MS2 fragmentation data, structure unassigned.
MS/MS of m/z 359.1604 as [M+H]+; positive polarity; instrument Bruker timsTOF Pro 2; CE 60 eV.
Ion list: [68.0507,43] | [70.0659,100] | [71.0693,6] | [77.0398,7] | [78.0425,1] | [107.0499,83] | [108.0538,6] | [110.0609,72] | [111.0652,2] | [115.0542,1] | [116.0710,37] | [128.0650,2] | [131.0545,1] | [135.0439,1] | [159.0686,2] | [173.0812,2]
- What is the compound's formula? C19H22N2O5
- In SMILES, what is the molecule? o1nc(C)c(COc2ccc(CC(=O)N3CCCC3C(=O)O)cc2)c1C
